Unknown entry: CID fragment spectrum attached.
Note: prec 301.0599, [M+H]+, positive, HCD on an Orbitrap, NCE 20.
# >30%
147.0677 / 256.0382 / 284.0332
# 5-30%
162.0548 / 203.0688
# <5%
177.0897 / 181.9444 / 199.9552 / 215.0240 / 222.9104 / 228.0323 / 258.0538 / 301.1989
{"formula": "C10H12N4O5S", "class": "Organoheterocyclic compounds / Indoles and derivatives", "name": "Carbazochrome sulfonic acid", "smiles": "CN1c2cc(O)c(N=NC(N)=O)cc2CC1S(=O)(=O)O"}
